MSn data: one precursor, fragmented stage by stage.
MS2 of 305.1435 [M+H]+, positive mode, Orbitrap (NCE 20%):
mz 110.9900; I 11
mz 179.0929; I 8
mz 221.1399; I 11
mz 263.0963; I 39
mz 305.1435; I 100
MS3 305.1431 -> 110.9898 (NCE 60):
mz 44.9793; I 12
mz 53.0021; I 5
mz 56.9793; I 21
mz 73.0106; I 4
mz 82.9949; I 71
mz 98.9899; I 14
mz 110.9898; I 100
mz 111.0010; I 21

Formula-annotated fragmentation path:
C15H21N4OS+ -(C10H18N4)-> C5H3OS+
formula: C15H20N4OS
name: 4-[4-(PROPAN-2-YL)-4H-1,2,4-TRIAZOL-3-YL]-1-(THIOPHENE-2-CARBONYL)PIPERIDINE
smiles: CC(C)n1cnnc1C1CCN(C(=O)c2cccs2)CC1
